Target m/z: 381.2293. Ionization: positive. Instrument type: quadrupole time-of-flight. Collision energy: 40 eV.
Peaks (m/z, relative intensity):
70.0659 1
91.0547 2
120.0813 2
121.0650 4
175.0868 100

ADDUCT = [M+H]+
FORMULA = C22H28N4O2
SMILES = COc1ccccc1CN1CCN(C(=O)c2ccc(N3CCCC3)nc2)CC1
